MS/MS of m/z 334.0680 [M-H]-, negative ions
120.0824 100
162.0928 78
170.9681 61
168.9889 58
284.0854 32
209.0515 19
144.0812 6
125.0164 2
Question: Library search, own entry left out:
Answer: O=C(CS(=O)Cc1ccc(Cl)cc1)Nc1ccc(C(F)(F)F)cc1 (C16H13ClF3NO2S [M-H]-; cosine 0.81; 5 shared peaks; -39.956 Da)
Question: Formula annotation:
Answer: C17H18ClNO2S
Question: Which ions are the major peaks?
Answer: 209.0515 C10H11NO2S-, 170.9681 C7H4ClOS-, 168.9889 C8H6ClS-, 162.0928 C10H12NO-, 120.0824 C8H10N-
Question: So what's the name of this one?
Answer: 2-[(3-chlorophenyl)methanesulfinyl]-N-(2,6-dimethylphenyl)acetamide
Question: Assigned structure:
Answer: c1ccc(C)c(NC(=O)CS(=O)Cc2cccc(Cl)c2)c1C
Question: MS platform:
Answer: Bruker timsTOF Pro 2
Question: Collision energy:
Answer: 20 eV
Question: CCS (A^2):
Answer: 179.0
